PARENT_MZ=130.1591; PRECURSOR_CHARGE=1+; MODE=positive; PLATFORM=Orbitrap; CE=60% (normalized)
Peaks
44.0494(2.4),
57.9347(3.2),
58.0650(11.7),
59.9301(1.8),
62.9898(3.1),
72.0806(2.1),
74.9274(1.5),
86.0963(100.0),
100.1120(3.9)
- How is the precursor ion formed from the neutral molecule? [M]+
- For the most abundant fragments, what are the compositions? 100.1120 C6H14N+; 86.0963 C5H12N+
- Calculated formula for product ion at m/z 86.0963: C5H12N+
- Identify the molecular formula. C8H20N+
- What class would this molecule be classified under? Organonitrogen compounds / Quaternary ammonium salts
- Biosynthetic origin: Fatty acids; Fatty acyls
- SMILES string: C(C)[N+](CC)(CC)CC
- Name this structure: Tetraethylammonium
- From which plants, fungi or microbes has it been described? Allium sativum
